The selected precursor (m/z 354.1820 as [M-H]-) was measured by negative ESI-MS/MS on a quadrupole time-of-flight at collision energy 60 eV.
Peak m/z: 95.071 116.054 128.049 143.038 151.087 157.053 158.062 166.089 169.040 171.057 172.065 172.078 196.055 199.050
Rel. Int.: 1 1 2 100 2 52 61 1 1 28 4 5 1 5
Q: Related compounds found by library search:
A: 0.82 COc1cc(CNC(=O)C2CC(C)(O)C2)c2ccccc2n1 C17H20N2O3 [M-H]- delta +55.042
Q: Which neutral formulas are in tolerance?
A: C20H25N3O3 (-0.9 ppm), C14H31Cl2N5O (-3.6 ppm), C8H22F5N9O (+7.1 ppm), C21H23F2N3 (+9.2 ppm), C16H31ClFNO4 (-9.3 ppm); 44 CHNOPSFCl formulas within 10 ppm
Q: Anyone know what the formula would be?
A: C20H25N3O3
Q: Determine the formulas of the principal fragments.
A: 172.078 C11H10NO-, 172.065 C10H8N2O-, 171.057 C10H7N2O-, 158.062 C10H8NO-, 157.053 C10H7NO-, 143.038 C9H5NO-
Q: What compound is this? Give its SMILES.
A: COc1cc(CNC(=O)C(NC(C)=O)C2CCCC2)c2ccccc2n1
Q: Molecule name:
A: 2-cyclopentyl-2-acetamido-N-[(2-methoxyquinolin-4-yl)methyl]acetamide
